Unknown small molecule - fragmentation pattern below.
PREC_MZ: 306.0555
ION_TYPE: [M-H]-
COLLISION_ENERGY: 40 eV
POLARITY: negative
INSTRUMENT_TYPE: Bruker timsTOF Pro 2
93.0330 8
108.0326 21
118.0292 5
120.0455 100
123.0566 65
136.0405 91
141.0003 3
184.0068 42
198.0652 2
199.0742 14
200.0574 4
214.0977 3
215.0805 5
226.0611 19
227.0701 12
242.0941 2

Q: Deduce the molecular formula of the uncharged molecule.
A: C13H13N3O4S
Q: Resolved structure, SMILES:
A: Cn1cccc(NS(=O)(=O)c2ccc(C(N)=O)cc2)c1=O
